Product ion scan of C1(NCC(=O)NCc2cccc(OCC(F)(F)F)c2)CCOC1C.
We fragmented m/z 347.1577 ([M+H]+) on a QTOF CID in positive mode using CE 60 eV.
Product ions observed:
78.0475=7.9
86.0973=5.0
91.0556=18.7
96.0816=8.2
106.0419=5.5
107.0506=11.3
114.0924=6.5
189.0529=100.0
CCS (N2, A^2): 181.2
